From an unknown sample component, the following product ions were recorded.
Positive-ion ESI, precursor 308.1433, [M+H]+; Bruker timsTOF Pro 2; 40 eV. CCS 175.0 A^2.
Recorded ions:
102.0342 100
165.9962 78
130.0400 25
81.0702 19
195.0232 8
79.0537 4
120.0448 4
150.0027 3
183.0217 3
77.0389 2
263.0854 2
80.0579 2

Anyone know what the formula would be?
C15H21N3O2S
Please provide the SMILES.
CN(C)C1(CNS(=O)(=O)c2ccc(C#N)cc2)CCCC1
